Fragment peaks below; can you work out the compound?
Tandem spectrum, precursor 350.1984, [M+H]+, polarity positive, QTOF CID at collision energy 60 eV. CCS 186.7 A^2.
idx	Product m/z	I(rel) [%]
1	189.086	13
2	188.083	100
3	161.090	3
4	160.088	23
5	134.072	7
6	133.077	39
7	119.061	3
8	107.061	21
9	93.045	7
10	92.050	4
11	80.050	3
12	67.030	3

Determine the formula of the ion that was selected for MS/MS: C20H24N5O+. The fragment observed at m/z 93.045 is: C5H5N2+. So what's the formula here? C20H23N5O. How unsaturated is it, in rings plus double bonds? 12. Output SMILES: Cc1cc(C)n2nc(C)c(C(=O)N3CC(N)C(c4ccccc4)C3)c2n1.
